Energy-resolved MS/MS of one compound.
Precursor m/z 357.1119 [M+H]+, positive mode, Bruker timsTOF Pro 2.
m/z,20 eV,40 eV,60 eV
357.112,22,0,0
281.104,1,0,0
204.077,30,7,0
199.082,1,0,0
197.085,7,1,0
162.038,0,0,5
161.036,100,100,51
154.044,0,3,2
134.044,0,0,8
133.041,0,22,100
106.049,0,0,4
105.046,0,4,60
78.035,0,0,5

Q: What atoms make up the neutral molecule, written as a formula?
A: C18H17ClN4O2
Q: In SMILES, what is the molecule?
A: O=C(c1ccc2[nH]c(=O)[nH]c2c1)N1CCNC(c2ccccc2Cl)C1
Q: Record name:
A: 5-[3-(2-chlorophenyl)piperazine-1-carbonyl]-2,3-dihydro-1H-1,3-benzodiazol-2-one
